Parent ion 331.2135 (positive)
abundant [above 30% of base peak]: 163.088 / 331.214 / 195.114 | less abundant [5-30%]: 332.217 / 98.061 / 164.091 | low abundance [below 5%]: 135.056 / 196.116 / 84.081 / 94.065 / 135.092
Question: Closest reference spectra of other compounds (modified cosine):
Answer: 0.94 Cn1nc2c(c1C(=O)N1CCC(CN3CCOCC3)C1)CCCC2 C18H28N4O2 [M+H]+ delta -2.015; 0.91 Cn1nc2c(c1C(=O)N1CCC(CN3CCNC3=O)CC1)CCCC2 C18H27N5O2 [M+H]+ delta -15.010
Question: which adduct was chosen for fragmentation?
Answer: [M+H]+
Question: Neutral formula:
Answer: C18H26N4O2
Question: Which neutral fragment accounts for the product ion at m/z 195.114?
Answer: C8H12N2
Question: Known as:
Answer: 2-methyl-3-[3-(pyrrolidine-1-carbonyl)pyrrolidine-1-carbonyl]-4,5,6,7-tetrahydro-2H-indazole
Question: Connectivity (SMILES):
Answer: Cn1nc2c(c1C(=O)N1CCC(C(=O)N3CCCC3)C1)CCCC2
Question: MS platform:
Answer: Bruker timsTOF Pro 2
Question: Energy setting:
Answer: 20/40/60 eV combined
Question: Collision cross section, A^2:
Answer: 181.4
